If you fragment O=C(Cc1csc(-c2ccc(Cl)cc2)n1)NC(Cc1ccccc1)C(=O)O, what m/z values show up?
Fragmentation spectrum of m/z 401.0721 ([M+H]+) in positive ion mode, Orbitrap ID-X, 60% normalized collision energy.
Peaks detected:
#ProductMz|int
207.998|100
120.080|77
70.995|76
103.054|13
138.010|10
44.979|10
235.993|8
180.987|3
